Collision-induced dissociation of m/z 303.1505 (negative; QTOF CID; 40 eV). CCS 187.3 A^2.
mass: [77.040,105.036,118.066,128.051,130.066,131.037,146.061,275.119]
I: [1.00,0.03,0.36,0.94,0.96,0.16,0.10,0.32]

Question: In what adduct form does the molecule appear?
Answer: [M-H]-
Question: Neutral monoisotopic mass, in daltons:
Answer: 304.1576
Question: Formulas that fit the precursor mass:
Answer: C20H20N2O (+0.7 ppm), C18H25O2P (-4.7 ppm), C13H17FN8 (+5.8 ppm); 24 CHNOPSFCl formulas within 10 ppm
Question: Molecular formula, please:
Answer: C20H20N2O
Question: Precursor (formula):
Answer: C20H19N2O-
Question: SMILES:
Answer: c1ccccc1C1(NC(=O)Cc2c[nH]c3ccccc23)CCC1
